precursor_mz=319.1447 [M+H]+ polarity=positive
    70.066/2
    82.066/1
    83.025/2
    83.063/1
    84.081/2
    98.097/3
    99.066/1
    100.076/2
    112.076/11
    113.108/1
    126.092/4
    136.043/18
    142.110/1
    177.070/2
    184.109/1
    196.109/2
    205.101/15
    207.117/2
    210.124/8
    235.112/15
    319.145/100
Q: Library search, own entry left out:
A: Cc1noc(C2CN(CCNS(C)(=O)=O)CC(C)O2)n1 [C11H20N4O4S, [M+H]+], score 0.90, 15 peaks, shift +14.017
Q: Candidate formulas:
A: C13H18N8S (-0.3 ppm), C9H21ClF2N6O2 (-2.6 ppm), C19H23ClO2 (-3.9 ppm), C12H22N4O4S (+3.9 ppm), C10H24F2N4OS2 (+4.6 ppm); 44 CHNOPSFCl formulas within 10 ppm
Q: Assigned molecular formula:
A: C12H22N4O4S
Q: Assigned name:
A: N-{2-[(2R,6R)-2-methyl-6-(3-methyl-1,2,4-oxadiazol-5-yl)morpholin-4-yl]ethyl}ethane-1-sulfonamide
Q: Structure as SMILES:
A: n1c(C)noc1C1CN(CCNS(=O)(=O)CC)CC(C)O1
Q: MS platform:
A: Bruker timsTOF Pro 2
Q: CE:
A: 20/40/60 eV combined
